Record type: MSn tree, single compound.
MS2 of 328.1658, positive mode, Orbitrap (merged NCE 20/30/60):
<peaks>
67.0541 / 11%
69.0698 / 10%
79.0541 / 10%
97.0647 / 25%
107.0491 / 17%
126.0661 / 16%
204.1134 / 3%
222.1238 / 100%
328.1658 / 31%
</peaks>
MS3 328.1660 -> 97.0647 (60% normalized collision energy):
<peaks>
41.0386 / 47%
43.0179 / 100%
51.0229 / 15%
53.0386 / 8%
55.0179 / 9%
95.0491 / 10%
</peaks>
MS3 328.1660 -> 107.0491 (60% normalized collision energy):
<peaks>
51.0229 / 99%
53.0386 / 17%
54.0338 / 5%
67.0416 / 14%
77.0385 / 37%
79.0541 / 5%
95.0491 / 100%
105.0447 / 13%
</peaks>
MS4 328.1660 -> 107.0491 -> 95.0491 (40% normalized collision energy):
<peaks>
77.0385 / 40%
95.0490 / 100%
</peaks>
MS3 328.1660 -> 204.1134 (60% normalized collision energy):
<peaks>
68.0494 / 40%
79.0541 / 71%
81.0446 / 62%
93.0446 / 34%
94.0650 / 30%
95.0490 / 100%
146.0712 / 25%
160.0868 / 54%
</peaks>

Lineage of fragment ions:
C18H22N3O3+ -(C12H13N3O2)-> C6H9O+
C18H22N3O3+ -(C11H15N3O2)-> C7H7O+ -(C)-> C6H7O+
C18H22N3O3+ -(C7H8O2)-> C11H14N3O+
State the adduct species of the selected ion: [M+H]+
Anyone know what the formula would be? C18H21N3O3
Propose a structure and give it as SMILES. OCc1ccnc(N2Cc3ccccc3OC3(CCOCC3)C2)n1
